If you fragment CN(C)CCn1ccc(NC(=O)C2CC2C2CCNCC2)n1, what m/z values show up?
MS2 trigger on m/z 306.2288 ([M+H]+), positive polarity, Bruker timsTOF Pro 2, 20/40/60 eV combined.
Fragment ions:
**over 30%** 306.229 [C16H28N5O+], 72.081 [C4H10N+], 152.107 [C9H14NO+]
**5 to 30%** 155.129 [C7H15N4+]
**up to 5%** 70.065 [C4H8N+], 84.044 [C4H6NO+], 96.080 [C6H10N+], 277.204 [C15H25N4O+]
CCS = 181.8
